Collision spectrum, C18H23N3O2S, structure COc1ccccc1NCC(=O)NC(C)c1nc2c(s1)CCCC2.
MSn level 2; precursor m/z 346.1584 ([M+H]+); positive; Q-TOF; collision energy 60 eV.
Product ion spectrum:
166.0690/100
138.0376/59
120.0448/38
121.0525/32
79.0545/28
77.0389/16
136.0763/11
113.0420/10
168.0657/6
85.0108/4
70.9952/4
93.0576/4
124.0221/3
91.0545/3
106.0654/2
Ion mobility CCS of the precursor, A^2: 184.1
